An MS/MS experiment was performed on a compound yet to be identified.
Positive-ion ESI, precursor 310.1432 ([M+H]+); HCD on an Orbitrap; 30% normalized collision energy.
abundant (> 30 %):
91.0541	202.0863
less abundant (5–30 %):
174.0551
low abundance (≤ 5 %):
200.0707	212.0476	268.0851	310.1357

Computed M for [M+H]+: 310.1432 - 1.0073 = 309.1359
We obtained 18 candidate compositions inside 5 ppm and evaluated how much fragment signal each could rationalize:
C9H17F2N7O3 -0.6 ppm, 98%
C14H20ClN5O +0.9 ppm, 98%
C19H19NO3 -1.8 ppm, 99%
C12H19N7OS -4.1 ppm, 99%
C14H22F3NOS -4.8 ppm, 99%
Candidate C19H19NO3 preferred (-1.8 ppm, RDBE 11); candidates such as C12H19N7OS achieve the same coverage only with more heteroatom kinds.
Proposed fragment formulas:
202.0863 C12H12NO2+, loss of C7H8O
174.0551 C10H8NO2+, loss of C9H12O
91.0541 C7H7+, loss of C12H13NO3; benzyl/tropylium
Bond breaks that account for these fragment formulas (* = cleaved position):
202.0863 *CCCc1c(O)[nH]c2ccccc2c1=O
174.0551 *Cc1c(O)[nH]c2ccccc2c1=O
91.0541 *Cc1ccccc1
In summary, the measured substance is O=c1c(CCCOCc2ccccc2)c(O)[nH]c2ccccc12, of composition C19H19NO3.
